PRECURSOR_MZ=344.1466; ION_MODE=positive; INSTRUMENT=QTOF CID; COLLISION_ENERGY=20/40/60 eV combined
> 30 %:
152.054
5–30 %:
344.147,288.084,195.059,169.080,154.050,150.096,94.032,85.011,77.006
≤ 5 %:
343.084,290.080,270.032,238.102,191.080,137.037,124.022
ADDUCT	[M+H]+
NEUTRAL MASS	343.1388
FRAGMENTS	288.084 C11H18N3O2S2+, 195.059 C9H11N2OS+, 169.080 C8H13N2S+, 152.054 C8H10NS+, 150.096 C6H16NOS+, 94.032 C2H8NOS+, 85.011 C4H5S+, 77.006 C2H5OS+
NEUTRAL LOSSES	C4H8 (butene) to 288.084
FORMULA	C15H25N3O2S2
GROUPS	urea, thiazole
SMILES	CC(NC(=O)NCCS(=O)C(C)(C)C)c1csc(C2CC2)n1
